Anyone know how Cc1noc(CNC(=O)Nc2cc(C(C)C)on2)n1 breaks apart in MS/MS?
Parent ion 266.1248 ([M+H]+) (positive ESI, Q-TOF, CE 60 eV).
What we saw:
67.0428 [4.8], 68.0141 [4.2], 69.0091 [39.6], 69.9930 [100.0], 80.0507 [5.3], 82.0662 [16.9], 83.0250 [33.9], 85.0405 [52.6], 97.0408 [5.8], 111.0194 [19.7], 137.0349 [8.6], 153.0660 [38.2]
